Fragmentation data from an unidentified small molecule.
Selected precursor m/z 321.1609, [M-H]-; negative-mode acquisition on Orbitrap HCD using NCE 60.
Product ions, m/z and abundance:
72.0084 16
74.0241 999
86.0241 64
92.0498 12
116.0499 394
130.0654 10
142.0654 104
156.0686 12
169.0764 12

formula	C20H22N2O2
smiles	CC(CNC(Cc1c[nH]c2ccccc12)C(=O)O)c1ccccc1
name	N-(2-phenylpropyl)tryptophan
